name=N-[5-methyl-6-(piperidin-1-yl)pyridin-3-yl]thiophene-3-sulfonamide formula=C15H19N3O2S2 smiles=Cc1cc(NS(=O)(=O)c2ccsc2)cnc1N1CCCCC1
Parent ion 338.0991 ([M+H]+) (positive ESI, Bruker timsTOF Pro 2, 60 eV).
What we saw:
strong (>30%): 148.088 [C8H10N3+] 121.077 [C7H9N2+] 135.089
medium (5-30%): 164.132 [C10H16N2+] 122.078 118.066 [C8H8N+] 107.061 [C6H7N2+] 134.075 108.069 [C6H8N2+] 95.061 162.103 [C9H12N3+] 80.050
CCS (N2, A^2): 181.1
